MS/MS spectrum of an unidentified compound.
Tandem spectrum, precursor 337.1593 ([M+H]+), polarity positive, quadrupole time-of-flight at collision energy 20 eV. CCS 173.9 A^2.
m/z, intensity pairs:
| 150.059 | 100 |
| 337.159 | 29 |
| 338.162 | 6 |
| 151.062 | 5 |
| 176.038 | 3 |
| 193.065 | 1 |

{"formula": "C17H24N2O3S", "groups": "sulfone; urea; benzene ring; pyrrolidine", "smiles": "CC1(CNC(=O)N2CCC(S(C)(=O)=O)C2)Cc2ccccc2C1"}
